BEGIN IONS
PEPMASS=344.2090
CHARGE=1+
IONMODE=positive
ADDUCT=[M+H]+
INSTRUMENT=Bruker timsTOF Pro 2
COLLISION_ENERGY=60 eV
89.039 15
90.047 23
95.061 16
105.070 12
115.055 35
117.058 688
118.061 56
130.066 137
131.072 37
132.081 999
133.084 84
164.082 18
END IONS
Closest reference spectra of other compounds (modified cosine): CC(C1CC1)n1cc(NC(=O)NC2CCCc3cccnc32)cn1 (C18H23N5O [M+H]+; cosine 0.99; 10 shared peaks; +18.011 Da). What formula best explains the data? C18H25N5O2. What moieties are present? methoxy; urea; pyridine; pyrazole. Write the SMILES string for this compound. COCCn1nc(C)c(NC(=O)NC2CCCc3cccnc32)c1C.
